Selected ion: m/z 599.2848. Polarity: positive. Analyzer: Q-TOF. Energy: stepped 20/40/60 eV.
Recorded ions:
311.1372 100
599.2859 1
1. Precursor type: [2M+Na]+
2. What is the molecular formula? C16H20N2O3
3. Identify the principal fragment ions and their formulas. 311.1372 C16H20N2NaO3+
